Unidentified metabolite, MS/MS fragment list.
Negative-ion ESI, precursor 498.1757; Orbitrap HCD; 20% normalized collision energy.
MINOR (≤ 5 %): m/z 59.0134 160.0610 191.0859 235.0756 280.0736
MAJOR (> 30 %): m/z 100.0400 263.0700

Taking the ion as [M-H]-, the neutral mass is 498.1757 + 1.0073 = 499.1830 Da.
How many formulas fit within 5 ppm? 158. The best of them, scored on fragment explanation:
C27H30FNO5S +0.2 ppm, 100%
C25H24F3N5O3 -0.3 ppm, 97%
C25H32F3NO2S2 +0.6 ppm, 100%
C21H30ClN5O7 -0.8 ppm, 98%
C26H29NO9 -2.5 ppm, 100%
Candidate C26H29NO9 preferred (-2.5 ppm, RDBE 13); candidates such as C27H30FNO5S achieve the same coverage only with more heteroatom kinds.
Interpretation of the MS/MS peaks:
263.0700 C17H11O3-, loss of C9H17NO6
235.0756 C16H11O2-, loss of C10H17NO7
191.0859 C15H11-, loss of C11H17NO9
100.0400 C4H6NO2-, loss of C22H22O7
59.0134 C2H3O2-, loss of C24H25NO7; acetate or sugar cross-ring ion
Compound: COCC1OC(OC2OC(=O)C(C(O)c3ccccc3)=C2c2ccccc2)C(NC(C)=O)C(O)C1O; Formula: C26H29NO9
Which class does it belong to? Organooxygen compounds / Carbohydrates and carbohydrate conjugates
